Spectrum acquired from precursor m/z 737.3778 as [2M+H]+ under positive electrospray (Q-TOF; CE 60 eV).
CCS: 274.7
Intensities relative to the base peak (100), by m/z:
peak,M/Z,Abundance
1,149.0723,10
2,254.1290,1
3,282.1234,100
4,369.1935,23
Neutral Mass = 368.1848
Formula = C20H24N4O3
Smiles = Cc1ccc(NC(=O)c2ccc(N(C)C)nc2)cc1C(=O)N1CCOCC1
Name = 6-(dimethylamino)-N-[4-methyl-3-(morpholine-4-carbonyl)phenyl]pyridine-3-carboxamide
